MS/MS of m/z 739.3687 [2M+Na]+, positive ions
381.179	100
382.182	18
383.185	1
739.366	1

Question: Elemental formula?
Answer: C20H26N2O4
Question: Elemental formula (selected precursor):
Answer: C40H52N4NaO8+
Question: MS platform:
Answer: Bruker timsTOF Pro 2
Question: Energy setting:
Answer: 20 eV
Question: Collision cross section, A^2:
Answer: 272.5
